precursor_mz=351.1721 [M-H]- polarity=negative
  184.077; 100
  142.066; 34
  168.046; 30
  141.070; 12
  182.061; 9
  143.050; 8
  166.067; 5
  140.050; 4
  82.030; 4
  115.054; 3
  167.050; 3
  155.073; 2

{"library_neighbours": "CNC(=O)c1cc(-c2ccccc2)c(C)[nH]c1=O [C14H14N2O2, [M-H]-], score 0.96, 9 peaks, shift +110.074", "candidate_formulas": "C21H24N2O3 (+1.9 ppm), C11H22F2N8O3 (+3.1 ppm), C20H29ClO3 (-3.3 ppm); 47 CHNOPSFCl formulas within 10 ppm", "formula": "C21H24N2O3", "smiles": "Cc1[nH]c(=O)c(C(=O)NCCC2CC3CCC2O3)cc1-c1ccccc1", "instrument": "Bruker timsTOF Pro 2", "collision_energy": "60 eV", "ccs": "196.5"}
